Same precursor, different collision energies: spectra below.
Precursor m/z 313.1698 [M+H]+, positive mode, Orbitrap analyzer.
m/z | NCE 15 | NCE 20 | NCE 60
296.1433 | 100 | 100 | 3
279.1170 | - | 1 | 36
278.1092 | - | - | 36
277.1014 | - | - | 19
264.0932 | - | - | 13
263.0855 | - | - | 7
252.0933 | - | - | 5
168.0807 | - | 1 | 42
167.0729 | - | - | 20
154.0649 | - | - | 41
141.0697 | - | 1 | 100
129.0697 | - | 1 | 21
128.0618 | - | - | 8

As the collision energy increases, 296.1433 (C22H18N+) gives way to 141.0697 (C11H9+) as the dominant ion.
Q: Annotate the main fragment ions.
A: 296.1433 C22H18N+; 279.1170 C22H15+; 278.1092 C22H14+; 168.0807 C12H10N+; 167.0729 C12H9N+; 154.0649 C11H8N+; 141.0697 C11H9+; 129.0697 C10H9+
Q: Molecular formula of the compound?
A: C22H20N2
Q: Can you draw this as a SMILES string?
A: NC(c1ccc2ccccc2c1)C(N)c1ccc2ccccc2c1
